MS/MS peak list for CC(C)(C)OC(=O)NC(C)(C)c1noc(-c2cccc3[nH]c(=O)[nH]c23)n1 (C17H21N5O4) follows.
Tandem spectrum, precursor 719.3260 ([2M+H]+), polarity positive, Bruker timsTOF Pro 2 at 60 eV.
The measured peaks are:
265.0720 464
260.1182 109
243.0879 999 C12H11N4O2+
209.0103 239
161.0353 560
CCS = 255.8
